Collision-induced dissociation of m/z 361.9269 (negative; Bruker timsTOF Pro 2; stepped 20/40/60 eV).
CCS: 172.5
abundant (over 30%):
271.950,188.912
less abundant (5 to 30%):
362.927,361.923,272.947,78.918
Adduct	[M-H]-
Formula	C12H11BrClNO3S
Smiles	O=C(NC1(C(=O)O)CCSC1)c1ccc(Br)cc1Cl
